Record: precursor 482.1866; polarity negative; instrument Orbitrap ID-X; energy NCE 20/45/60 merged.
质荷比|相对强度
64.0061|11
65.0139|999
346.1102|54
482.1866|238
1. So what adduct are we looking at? [M-H]-
2. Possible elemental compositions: C24H29N5O4S (-0.3 ppm), C17H35ClN7O3PS (-2.0 ppm), C20H22F5N9 (+4.2 ppm), C16H33F4N5O3S2 (-4.6 ppm); 124 CHNOPSFCl formulas within 5 ppm
3. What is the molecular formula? C24H29N5O4S
4. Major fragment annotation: 65.0139 C3HN2-
5. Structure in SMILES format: CCOc1ccc(NS(=O)(=O)c2cc(C(=O)N3CCN(c4cccc(C)c4)C(C)C3)n[nH]2)cc1
